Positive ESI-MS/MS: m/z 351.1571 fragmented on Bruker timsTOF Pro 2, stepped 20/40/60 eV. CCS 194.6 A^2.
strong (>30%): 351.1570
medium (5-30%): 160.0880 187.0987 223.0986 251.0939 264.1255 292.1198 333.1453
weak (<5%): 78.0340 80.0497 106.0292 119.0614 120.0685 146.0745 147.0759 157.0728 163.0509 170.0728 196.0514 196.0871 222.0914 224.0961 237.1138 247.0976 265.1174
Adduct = [M+H]+
Formula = C18H18N6O2
Smiles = CNC(=O)c1ccc(C(=O)Nc2ccc(-n3nc(C)cc3C)nc2)cn1
Name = N5-[6-(3,5-dimethyl-1H-pyrazol-1-yl)pyridin-3-yl]-N2-methylpyridine-2,5-dicarboxamide
